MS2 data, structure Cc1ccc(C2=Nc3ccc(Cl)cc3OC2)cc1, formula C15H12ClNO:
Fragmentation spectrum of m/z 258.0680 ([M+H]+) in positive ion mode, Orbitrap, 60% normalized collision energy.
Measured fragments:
79.054:23
95.049:11
103.054:13
105.070:100
114.010:5
118.065:3
120.044:6
130.040:7
130.065:5
131.073:6
138.011:33
164.001:3
166.005:91
180.081:17
194.097:21
195.104:7
208.076:3
222.092:8
223.099:10
243.045:12
